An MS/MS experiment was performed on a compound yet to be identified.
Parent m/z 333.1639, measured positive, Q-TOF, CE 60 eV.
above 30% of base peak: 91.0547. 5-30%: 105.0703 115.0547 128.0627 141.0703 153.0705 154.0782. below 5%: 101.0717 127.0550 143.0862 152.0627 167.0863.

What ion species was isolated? [M+H]+
Best-fit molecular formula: C18H24N2O2S
Enter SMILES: CC(CS(C)=O)NC(=O)N1C2C=C(c3ccccc3)CC1CC2
